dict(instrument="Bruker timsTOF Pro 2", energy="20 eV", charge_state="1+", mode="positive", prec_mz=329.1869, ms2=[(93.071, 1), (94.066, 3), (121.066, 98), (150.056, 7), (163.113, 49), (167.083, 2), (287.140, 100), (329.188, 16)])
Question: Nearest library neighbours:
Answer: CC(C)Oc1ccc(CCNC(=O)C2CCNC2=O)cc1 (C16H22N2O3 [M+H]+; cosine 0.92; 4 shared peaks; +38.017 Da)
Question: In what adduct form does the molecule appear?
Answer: [M+H]+
Question: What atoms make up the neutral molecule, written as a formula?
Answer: C19H24N2O3
Question: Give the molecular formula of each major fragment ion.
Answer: 287.140 C16H19N2O3+, 163.113 C11H15O+, 150.056 C8H8NO2+, 121.066 C8H9O+
Question: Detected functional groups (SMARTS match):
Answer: amide; benzene ring
Question: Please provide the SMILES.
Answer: c1c(C)noc1C1(C(=O)NCCc2ccc(OC(C)C)cc2)CC1
